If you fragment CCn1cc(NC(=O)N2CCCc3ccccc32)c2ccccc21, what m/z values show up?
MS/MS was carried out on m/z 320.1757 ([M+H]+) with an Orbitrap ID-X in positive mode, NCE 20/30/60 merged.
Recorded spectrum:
106.0648 | 478 C7H8N+
118.0648 | 32 C8H8N+
126.0460 | 28 C10H6+
132.0442 | 212 C8H6NO+
132.0806 | 101 C9H10N+
134.0965 | 1000 C9H12N+
142.0650 | 40 C10H8N+
159.0552 | 23 C9H7N2O+
159.0916 | 34 C10H11N2+
160.0758 | 115 C10H10NO+
187.0868 | 63 C11H11N2O+
320.1773 | 122
